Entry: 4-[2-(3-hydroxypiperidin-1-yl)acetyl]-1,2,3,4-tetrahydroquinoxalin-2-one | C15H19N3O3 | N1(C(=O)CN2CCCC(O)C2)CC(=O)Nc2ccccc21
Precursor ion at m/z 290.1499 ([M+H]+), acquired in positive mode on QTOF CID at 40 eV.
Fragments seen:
>30%: 114.0923 | 5-30%: 84.0819	96.0820
CCS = 171.2
